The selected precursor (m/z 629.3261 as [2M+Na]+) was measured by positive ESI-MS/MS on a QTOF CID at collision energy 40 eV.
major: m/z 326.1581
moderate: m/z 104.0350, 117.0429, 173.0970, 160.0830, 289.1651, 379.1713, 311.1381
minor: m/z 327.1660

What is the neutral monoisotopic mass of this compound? 303.1695. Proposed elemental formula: C15H21N5O2. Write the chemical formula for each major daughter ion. 326.1581 C15H21N5NaO2+, 117.0429 C5H6N2Na+. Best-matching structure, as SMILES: Cc1nn(C)c(C)c1OCC(=O)N1CCCC1c1ncc[nH]1.
